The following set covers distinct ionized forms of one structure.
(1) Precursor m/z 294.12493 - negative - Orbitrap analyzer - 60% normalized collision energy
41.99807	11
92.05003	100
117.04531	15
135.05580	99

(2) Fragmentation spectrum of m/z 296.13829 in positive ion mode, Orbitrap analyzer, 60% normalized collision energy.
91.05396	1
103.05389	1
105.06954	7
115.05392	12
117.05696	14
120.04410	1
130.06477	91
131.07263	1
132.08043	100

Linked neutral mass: 295.1322 from 294.12493 as [M-H]-; 295.1310 from 296.13829 as [M+H]+
Q: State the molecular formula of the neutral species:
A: C17H17N3O2
Q: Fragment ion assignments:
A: from the [M-H]- precursor, 135.05580 C7H7N2O-; 117.04531 C7H5N2-; 92.05003 C6H6N-; 41.99807 CNO-
Q: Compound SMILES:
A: NC(=O)c1ccc(NC(=O)C2Cc3ccccc3CN2)cc1
